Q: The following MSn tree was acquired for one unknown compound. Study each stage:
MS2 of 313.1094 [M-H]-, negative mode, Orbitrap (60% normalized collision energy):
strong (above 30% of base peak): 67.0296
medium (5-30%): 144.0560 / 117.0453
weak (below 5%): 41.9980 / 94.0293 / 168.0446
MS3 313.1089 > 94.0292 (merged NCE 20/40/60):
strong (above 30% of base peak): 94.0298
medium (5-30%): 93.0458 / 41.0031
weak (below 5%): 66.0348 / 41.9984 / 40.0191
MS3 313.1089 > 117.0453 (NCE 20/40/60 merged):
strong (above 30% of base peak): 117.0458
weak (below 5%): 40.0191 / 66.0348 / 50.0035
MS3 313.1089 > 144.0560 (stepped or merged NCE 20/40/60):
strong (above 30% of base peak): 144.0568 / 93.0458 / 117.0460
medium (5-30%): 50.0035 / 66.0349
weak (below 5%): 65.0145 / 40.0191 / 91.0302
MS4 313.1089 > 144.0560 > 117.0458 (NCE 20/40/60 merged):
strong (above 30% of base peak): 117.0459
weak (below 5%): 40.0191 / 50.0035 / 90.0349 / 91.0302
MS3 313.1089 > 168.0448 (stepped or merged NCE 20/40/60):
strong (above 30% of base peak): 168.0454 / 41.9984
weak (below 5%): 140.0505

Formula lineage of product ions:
C19H13N4O- -(C11H7NO)-> C8H6N3- -(CHN)-> C7H5N2-
C19H13N4O- -(C8H7N3)-> C11H6NO-
1. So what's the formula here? C19H14N4O
2. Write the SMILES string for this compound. O=C(Nc1ccc2ccccc2c1)c1ccc(-n2cccn2)nc1
